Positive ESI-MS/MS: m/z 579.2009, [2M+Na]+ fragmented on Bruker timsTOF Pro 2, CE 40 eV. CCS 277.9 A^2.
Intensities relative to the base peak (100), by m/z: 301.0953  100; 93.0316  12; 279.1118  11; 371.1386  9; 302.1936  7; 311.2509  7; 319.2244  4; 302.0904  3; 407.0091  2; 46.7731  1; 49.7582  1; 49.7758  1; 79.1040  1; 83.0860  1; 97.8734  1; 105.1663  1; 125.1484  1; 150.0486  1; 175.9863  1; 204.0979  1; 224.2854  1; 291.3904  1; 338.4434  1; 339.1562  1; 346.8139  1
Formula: C17H14N2O2
Name: N-(3-hydroxy-4-methylphenyl)isoquinoline-1-carboxamide
Smiles: Cc1ccc(NC(=O)c2nccc3ccccc23)cc1O
